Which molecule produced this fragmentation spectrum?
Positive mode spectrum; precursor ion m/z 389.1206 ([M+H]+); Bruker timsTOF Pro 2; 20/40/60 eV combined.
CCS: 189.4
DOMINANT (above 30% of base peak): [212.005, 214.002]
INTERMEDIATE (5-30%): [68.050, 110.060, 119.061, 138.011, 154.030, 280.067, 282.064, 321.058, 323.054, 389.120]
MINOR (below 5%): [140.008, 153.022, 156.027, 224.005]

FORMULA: C19H21ClN4OS
SMILES: Cc1noc(C)c1CSc1nnc(-c2ccccc2Cl)n1C1CCCC1
